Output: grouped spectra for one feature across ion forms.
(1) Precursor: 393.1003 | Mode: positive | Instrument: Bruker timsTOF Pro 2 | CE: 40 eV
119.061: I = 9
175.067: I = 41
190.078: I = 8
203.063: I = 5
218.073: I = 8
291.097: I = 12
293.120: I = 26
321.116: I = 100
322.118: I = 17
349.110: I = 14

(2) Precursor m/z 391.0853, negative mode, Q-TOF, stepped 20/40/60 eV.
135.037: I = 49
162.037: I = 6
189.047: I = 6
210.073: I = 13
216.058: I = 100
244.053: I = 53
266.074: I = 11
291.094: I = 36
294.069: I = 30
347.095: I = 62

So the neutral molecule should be 392.0930 from 393.1003 as [M+H]+; 392.0926 from 391.0853 as [M-H]-.
FORMULA: C20H13FN4O4
FRAGMENTS: from the [M+H]+ precursor, 349.110 C19H14FN4O2+, 321.116 C18H14FN4O+, 293.120 C17H14FN4+
SMILES: O=C1CCC2(C(=O)O)N1c1ccc(F)cc1-c1nc(=O)c(-c3ccccc3)nn12
